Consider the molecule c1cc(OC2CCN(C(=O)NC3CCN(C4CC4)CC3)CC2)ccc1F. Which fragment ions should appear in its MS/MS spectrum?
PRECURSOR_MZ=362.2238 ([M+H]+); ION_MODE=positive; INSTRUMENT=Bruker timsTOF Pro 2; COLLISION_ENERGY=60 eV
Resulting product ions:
[75.0236, 47]
[80.0499, 47] C5H6N+
[82.0652, 177] C5H8N+
[84.0813, 271] C5H10N+
[95.0294, 469] C6H4F+
[96.0814, 241] C6H10N+
[97.0452, 220] C6H6F+
[103.0543, 151] C8H7+
[109.0453, 149] C7H6F+
[110.0606, 100]
[111.0238, 63] C6H4FO+
[122.0970, 232] C8H12N+
[123.0608, 178] C8H8F+
[124.1128, 1000] C8H14N+
[125.0405, 486] C7H6FO+
[125.0720, 62]
[133.0451, 51] C9H6F+
[151.0559, 426] C9H8FO+
[167.1184, 474] C9H15N2O+
[194.0620, 136] C10H9FNO2+
Collision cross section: 194.0
